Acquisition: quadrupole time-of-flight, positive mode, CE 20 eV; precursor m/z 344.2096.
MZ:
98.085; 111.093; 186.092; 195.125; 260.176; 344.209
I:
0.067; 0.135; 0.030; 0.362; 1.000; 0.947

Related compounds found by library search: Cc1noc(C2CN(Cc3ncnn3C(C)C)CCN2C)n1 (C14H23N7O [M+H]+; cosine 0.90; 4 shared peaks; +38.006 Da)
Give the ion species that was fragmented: [M+H]+
Which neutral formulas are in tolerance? C10H27ClFN9O (+3.5 ppm), C18H25N5O2 (+4.4 ppm), C13H23F2N9 (-6.2 ppm); 26 CHNOPSFCl formulas within 10 ppm
Formula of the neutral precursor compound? C18H25N5O2
Which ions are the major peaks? 260.176 C15H22N3O+, 195.125 C9H15N4O+, 111.093 C6H11N2+
Can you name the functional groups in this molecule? amide, tertiary amine, benzene ring, piperazine
Proposed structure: Cc1nc(CN2CCN(CC(=O)Nc3c(C)cccc3C)CC2)no1
